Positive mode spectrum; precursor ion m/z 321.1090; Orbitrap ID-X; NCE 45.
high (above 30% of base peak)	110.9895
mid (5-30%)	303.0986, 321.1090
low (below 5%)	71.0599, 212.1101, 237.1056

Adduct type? [M+H]+. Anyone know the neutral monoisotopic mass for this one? 320.1017. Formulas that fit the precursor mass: C16H20N2OS2 (+0.1 ppm), C9H22Cl2N4O4 (-0.3 ppm), C9H17F4N4O2P (-2.5 ppm); 35 CHNOPSFCl formulas within 5 ppm. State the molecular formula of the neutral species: C16H20N2OS2. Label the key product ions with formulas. 303.0986 C16H19N2S2+; 237.1056 C12H17N2OS+; 110.9895 C5H3OS+. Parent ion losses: H2O (water) to 303.0986. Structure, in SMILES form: C1c2sc(NC(=O)c3cccs3)nc2CCC1C(C)(C)C. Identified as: N-(6-tert-butyl-4,5,6,7-tetrahydro-1,3-benzothiazol-2-yl)thiophene-2-carboxamide.
